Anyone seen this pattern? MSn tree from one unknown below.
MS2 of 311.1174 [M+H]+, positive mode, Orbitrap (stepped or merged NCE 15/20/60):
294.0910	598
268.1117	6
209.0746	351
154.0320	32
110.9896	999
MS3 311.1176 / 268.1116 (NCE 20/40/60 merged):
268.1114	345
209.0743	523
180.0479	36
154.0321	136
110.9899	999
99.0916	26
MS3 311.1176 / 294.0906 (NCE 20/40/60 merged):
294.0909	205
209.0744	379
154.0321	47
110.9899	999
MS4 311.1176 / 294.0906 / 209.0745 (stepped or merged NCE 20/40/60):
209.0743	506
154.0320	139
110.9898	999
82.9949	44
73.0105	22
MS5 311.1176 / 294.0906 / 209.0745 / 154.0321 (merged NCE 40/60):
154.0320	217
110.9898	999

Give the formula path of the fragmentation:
C13H19N4O3S+, minus CHNO gives C12H18N3O2S+
C13H19N4O3S+, minus H3N gives C13H16N3O3S+, minus C3H3NO2 gives C10H13N2OS+, minus C3H5N gives C7H8NOS+
Candidate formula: C13H18N4O3S. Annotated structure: NC(=O)NC(=O)CCN1CCN(C(=O)c2ccsc2)CC1.
